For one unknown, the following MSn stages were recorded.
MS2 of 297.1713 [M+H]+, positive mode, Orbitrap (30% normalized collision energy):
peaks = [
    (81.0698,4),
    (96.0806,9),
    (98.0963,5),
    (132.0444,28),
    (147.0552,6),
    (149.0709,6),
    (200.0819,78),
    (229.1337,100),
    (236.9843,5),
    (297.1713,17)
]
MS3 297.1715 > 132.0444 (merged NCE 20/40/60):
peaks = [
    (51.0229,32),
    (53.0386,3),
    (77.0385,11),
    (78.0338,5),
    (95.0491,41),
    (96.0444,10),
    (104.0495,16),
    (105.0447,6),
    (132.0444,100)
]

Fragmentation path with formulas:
C17H21N4O+ -(C9H15N3)-> C8H6NO+
1. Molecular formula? C17H20N4O
2. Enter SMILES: O=C(Nc1cccc(Cn2ccnc2)c1)N1C2CCC1CC2
